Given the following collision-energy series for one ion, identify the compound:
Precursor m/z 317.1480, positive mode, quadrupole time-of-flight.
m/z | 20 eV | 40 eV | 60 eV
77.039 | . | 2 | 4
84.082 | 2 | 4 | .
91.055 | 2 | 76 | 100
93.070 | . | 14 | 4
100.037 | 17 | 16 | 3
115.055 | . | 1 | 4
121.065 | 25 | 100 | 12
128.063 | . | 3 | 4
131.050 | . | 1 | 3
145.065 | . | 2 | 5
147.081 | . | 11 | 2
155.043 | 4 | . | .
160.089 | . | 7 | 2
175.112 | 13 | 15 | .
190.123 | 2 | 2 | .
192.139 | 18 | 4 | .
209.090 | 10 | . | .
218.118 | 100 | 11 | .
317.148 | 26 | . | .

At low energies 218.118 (C13H16NO2+) dominates the spectrum; 91.055 (C7H7+) does so at high energies.
In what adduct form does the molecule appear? [M+H]+. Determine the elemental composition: C15H19F3N2O2. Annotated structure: COc1ccccc1CC1CCCN1C(=O)NCC(F)(F)F. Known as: 2-[(2-methoxyphenyl)methyl]-N-(2,2,2-trifluoroethyl)pyrrolidine-1-carboxamide.
